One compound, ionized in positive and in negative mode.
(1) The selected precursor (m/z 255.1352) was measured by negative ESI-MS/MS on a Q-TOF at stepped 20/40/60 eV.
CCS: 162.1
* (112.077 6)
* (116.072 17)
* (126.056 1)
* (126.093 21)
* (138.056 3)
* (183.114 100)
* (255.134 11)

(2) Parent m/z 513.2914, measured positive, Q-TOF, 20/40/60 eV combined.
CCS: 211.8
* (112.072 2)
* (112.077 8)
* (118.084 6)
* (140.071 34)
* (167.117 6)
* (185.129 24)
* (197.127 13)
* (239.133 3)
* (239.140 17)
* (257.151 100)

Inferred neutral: 256.1425 from 255.1352 as [M-H]-, 256.1421 from 513.2914 as [2M+H]+
Identify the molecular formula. C12H20N2O4
Assign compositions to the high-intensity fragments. from the [M-H]- precursor, 183.114 C9H15N2O2-, 138.056 C7H8NO2-, 126.093 C7H12NO-, 116.072 C5H10NO2-, 112.077 C6H10NO-
Connectivity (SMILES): CCN(CCC(=O)O)C(=O)C1CCN(C)C(=O)C1
What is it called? 3-[N-ethyl-1-(1-methyl-2-oxopiperidin-4-yl)formamido]propanoic acid
